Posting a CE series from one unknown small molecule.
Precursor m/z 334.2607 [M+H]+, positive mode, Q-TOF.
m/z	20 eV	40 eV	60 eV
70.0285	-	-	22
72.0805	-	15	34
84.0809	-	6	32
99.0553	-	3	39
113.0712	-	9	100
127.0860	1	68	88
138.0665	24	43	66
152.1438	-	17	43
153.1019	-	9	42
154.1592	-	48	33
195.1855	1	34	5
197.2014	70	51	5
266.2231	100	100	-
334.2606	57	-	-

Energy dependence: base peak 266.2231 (C15H28N3O+) at low CE -> 113.0712 (C5H9N2O+) at high CE.
1. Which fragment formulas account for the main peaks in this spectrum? 266.2231 C15H28N3O+; 197.2014 C12H25N2+; 195.1855 C12H23N2+; 154.1592 C10H20N+; 153.1019 C8H13N2O+; 152.1438 C10H18N+; 138.0665 C6H8N3O+; 127.0860 C6H11N2O+
2. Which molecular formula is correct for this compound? C18H31N5O
3. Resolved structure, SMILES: O=C(NCCn1ccnc1)N1CCCN(CC2CCCCC2)CC1
